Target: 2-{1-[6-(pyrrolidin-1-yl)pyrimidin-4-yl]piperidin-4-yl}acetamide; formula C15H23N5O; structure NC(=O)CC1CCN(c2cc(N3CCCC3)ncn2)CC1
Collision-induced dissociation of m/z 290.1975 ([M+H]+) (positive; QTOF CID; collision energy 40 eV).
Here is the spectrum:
intense (30-100%): 229.1455 [C13H17N4+] 273.1721 [C15H21N4O+] 290.1981 [C15H24N5O+] | moderate (5-30%): 165.1143 [C8H13N4+] 177.1145 [C9H13N4+] 191.1299 [C10H15N4+] 231.1611 [C13H19N4+] 288.1832
